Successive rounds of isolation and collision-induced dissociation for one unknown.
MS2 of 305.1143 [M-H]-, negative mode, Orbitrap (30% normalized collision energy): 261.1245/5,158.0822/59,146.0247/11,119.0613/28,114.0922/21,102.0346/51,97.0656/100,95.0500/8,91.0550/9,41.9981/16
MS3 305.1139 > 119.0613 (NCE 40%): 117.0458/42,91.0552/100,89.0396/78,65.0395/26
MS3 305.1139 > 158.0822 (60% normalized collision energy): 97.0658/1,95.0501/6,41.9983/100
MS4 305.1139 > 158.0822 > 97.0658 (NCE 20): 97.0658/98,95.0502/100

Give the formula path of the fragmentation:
C15H17N2O5- -(C8H10O5)-> C7H7N2-
C15H17N2O5- -(C8H5NO2)-> C7H12NO3- -(CH3NO2)-> C6H9O-
formula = C15H18N2O5
class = Benzoic acids and derivatives
name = IDE1
smiles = O=C(CCCCCC(=O)O)NN=Cc1ccccc1C(=O)O
